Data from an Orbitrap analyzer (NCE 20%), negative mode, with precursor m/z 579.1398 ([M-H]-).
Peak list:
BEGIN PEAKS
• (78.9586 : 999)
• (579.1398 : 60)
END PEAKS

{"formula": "C23H26FN6O9P", "diagnostic_ions": "78.9586 = metaphosphate", "class": "Aniline and substituted anilines", "smiles": "COc1cc(Nc2ncc(F)c(Nc3ccc4c(n3)N(COP(=O)(O)O)C(=O)C(C)(C)O4)n2)cc(OC)c1OC", "name": "Fostamatinib"}
